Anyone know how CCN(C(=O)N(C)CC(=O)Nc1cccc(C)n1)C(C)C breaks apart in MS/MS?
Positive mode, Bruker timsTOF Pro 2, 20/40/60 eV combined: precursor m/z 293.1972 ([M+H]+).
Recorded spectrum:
293.1974:12 206.0929:45 185.1291:93 157.1344:15 135.0561:34 114.0922:100 109.0768:5 92.0501:15 72.0448:51
